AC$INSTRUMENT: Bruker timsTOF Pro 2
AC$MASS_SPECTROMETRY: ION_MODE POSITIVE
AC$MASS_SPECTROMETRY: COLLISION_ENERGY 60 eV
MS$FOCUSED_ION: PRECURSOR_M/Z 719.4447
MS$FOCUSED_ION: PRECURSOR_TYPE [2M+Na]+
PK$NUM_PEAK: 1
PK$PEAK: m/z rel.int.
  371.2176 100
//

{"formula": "C17H28N6O2"}
